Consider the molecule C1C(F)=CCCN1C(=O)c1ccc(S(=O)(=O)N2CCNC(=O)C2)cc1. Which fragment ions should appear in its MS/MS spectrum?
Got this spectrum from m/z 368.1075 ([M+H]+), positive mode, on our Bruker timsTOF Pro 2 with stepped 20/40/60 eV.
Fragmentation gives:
99.0560 (8, C4H7N2O+), 148.0556 (7, C9H7FN+), 156.0810 (12, C11H10N+), 161.0641 (24), 176.0879 (63, C11H11FN+), 203.0818 (18), 204.0824 (14, C12H11FNO+), 239.0489 (10, C10H11N2O3S+), 267.0445 (100), 311.0868 (22, C14H16FN2O3S+), 340.1135 (93, C15H19FN3O3S+), 368.1082 (96, C16H19FN3O4S+)
